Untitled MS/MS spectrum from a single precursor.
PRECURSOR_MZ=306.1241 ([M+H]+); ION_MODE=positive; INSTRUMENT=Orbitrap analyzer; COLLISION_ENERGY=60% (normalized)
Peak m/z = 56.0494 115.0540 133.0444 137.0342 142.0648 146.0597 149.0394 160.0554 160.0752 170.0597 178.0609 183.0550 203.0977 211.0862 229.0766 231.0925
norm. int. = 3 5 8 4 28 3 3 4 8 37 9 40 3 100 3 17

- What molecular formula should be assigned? C15H16FN3O3
- Connectivity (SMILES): COCCN1CC2=C(C1=O)C(c1ccccc1F)NC(=O)N2
